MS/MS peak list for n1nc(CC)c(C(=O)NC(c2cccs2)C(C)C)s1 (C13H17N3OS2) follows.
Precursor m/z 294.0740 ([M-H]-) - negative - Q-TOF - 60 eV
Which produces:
strong (>30%): 69.988 85.012 [C4H5S-]
